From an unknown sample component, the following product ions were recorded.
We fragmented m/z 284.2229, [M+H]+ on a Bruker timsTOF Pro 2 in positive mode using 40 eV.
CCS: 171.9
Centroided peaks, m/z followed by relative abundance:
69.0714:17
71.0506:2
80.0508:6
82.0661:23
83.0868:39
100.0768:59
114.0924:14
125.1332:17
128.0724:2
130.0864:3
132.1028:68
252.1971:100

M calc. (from [M+H]+): 284.2229 - 1.0073 = 283.2156 Da
With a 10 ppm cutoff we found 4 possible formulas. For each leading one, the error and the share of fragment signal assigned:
C16H29NO3 +3.1 ppm, 100%
C14H26FN5 -5.7 ppm, 29%
C9H26FN7O2 +8.6 ppm, 50%
C11H27F2N5O -9.7 ppm, 21%
Top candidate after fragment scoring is C16H29NO3 at +3.1 ppm with RDBE 3.
Going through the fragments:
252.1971 C15H26NO2+, loss of methanol (CH4O)
132.1028 C6H14NO2+, loss of C10H16O
125.1332 C9H17+, loss of C7H13NO3
100.0768 C5H10NO+, loss of C11H20O2
83.0868 C6H11+, loss of C10H19NO3
82.0661 C5H8N+, loss of C11H22O3
69.0714 C5H9+, loss of C11H21NO3
Solution: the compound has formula C16H29NO3 and SMILES OC1CC(COC)N(C(=O)C2CC(C)CC(C)(C)C2)C1.
